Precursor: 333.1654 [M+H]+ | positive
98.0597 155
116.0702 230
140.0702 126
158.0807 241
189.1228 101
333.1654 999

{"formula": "C14H24N2O7", "fragments": "158.0807 C7H12NO3+, 116.0702 C5H10NO2+, 98.0597 C5H8NO+", "smiles": "CNC1C(O)C(NC)C2OC3(O)C(=O)CC(C)OC3OC2C1O", "name": "Spectinomycin", "instrument": "Orbitrap ID-X", "collision_energy": "NCE 20%"}
